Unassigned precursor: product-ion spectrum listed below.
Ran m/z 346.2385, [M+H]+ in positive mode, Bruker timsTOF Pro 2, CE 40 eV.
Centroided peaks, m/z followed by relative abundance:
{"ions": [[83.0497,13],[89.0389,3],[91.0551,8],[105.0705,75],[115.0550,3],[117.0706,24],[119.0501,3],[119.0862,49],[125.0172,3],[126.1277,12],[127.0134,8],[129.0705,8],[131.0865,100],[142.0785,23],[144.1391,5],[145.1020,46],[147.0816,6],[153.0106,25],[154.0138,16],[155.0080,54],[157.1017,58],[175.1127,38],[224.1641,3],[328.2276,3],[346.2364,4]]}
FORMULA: C21H31NO3
SMILES: C1(O)CCN(C(=O)C2(c3ccccc3C)CCOCC2)CC(C)(C)C1
NAME: 6,6-dimethyl-1-[4-(2-methylphenyl)oxane-4-carbonyl]azepan-4-ol
